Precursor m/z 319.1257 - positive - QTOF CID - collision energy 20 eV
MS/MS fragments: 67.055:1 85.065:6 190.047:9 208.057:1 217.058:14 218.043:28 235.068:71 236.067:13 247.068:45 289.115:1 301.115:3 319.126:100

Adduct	[M+H]+
Formula	C17H16F2N2O2
Smiles	O=C(NC1CCOCC1)c1ccc(-c2cc(F)ccc2F)cn1
Name	5-(2,5-difluorophenyl)-N-(oxan-4-yl)pyridine-2-carboxamide
